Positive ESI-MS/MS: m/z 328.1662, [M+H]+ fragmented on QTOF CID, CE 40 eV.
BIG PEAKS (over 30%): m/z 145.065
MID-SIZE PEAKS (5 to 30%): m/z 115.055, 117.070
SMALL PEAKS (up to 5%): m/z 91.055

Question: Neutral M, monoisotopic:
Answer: 327.1583
Question: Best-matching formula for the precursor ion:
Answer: C18H22N3O3+
Question: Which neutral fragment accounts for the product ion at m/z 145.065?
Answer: C8H13N3O2
Question: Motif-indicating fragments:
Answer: 91.055 = benzyl/tropylium
Question: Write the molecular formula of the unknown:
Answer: C18H21N3O3
Question: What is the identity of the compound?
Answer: 2-[(2,3-dihydro-1H-inden-5-yl)formamido]-N-(3,5-dimethyl-1,2-oxazol-4-yl)-N-methylacetamide
Question: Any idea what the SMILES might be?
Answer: Cc1noc(C)c1N(C)C(=O)CNC(=O)c1ccc2c(c1)CCC2
